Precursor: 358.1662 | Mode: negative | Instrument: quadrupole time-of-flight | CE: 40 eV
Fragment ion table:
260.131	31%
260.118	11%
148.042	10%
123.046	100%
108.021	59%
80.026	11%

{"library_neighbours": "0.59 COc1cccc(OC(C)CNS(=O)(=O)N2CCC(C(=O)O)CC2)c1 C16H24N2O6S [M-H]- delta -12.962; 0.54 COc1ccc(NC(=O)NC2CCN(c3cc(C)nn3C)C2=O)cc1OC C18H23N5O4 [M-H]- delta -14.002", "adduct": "[M-H]-", "candidate_formulas": "C20H25NO5 (+0.6 ppm), C17H26FNO6 (-2.6 ppm), C15H25F4NO4 (+4.2 ppm), C14H27F2NO7 (-5.8 ppm), C16H21N7O3 (+8.0 ppm); 54 CHNOPSFCl formulas within 10 ppm", "formula": "C20H25NO5", "fragments": "260.131 C15H18NO3-, 148.042 C8H6NO2-, 123.046 C7H7O2-, 108.021 C6H4O2-, 80.026 C5H4O-", "smiles": "COc1ccc(C(=O)N2CC(C(=O)O)C(C3CC3)C2)c(OCC2CC2)c1"}
